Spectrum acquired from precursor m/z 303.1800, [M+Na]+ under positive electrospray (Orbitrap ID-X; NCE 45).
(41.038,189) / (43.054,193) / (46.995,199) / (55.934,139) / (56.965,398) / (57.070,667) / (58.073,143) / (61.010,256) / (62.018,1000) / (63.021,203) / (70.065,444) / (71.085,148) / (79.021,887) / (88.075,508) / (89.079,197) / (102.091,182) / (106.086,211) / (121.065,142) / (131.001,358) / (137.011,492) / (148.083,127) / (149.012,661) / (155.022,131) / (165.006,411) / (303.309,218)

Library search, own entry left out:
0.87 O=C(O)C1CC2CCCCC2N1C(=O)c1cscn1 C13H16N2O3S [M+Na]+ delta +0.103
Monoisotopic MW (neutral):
280.1899
Determine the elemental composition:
C14H24N4O2
Which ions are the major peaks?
88.075 C4H10NO+; 70.065 C4H8N+; 57.070 C4H9+
What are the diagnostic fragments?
57.070 = butyl cation
What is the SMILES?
CC(C)n1ccc(NC(=O)NC(C)C2CCCCO2)n1
